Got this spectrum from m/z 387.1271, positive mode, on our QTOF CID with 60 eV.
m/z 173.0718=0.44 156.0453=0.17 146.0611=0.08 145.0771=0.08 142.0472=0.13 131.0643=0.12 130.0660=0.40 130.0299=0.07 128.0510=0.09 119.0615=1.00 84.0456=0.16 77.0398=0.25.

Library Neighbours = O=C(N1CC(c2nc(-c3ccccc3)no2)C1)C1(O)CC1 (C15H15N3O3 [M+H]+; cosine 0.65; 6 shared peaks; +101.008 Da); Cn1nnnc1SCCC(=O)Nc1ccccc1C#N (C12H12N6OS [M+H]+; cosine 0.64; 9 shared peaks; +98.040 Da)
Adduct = [M+H]+
Neutral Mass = 386.1190
Formula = C19H16F2N4O3
Groups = amide, benzene ring, aryl fluoride
Smiles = O=C(CCc1nc(-c2ccccc2)no1)NCC(=O)Nc1ccc(F)c(F)c1
Name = N-{[(3,4-difluorophenyl)carbamoyl]methyl}-3-(3-phenyl-1,2,4-oxadiazol-5-yl)propanamide
